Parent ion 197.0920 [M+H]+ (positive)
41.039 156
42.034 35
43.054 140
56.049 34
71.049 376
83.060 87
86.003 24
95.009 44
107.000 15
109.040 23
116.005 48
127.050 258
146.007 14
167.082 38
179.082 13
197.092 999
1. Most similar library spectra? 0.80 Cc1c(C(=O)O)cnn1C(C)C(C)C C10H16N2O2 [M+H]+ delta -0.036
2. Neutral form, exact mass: 196.0848
3. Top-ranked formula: C9H12N2O3
4. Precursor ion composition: C9H13N2O3+
5. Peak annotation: 167.082 C8H11N2O2+, 127.050 C5H7N2O2+, 83.060 C4H7N2+, 71.049 C4H7O+, 43.054 C3H7+, 41.039 C3H5+
6. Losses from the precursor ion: CH2O (formaldehyde) to 167.082
7. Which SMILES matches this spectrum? Cc1nn(C2CCOC2)cc1C(=O)O
8. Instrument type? Orbitrap ID-X
9. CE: NCE 20/30/60 merged
